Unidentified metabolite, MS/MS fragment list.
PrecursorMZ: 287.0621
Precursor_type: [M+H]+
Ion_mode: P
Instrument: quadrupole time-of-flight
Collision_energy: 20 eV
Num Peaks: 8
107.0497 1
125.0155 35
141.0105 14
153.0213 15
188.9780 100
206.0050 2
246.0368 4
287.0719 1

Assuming [M+H]+, what neutral mass results? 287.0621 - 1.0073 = 286.0548 Da.
formula_candidates=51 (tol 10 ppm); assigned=C12H15ClN2O2S; error=+1.9 ppm; rdbe=6
What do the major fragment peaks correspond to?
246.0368 C10H13ClNO2S+, loss of C2H3N
188.9780 C7H6ClO2S+, loss of C5H10N2
125.0155 C7H6Cl+, loss of C5H10N2O2S; chlorobenzyl
Which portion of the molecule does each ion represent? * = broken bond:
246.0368 *C(CC)NS(=O)(=O)c1ccc(C)cc1Cl
188.9780 *S(=O)(=O)c1ccc(C)cc1Cl
125.0155 *c1ccc(C)cc1Cl
Note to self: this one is CCC(CC#N)NS(=O)(=O)c1ccc(C)cc1Cl, C12H15ClN2O2S.
